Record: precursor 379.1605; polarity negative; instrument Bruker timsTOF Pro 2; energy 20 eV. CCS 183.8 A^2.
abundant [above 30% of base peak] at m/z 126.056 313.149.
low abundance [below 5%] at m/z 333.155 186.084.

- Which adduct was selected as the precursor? [M+HCOO]-
- Formula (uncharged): C14H21F3N4O2
- Formula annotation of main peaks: 333.155 C14H20F3N4O2-; 126.056 C6H8NO2-
- Which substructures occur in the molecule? alcohol; urea; pyrazole; trifluoromethyl
- Structure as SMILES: Cc1nn(C)c(C)c1C(NC(=O)NCC1(CO)CC1)C(F)(F)F
- Identity: 3-{[1-(hydroxymethyl)cyclopropyl]methyl}-1-[2,2,2-trifluoro-1-(1,3,5-trimethyl-1H-pyrazol-4-yl)ethyl]urea
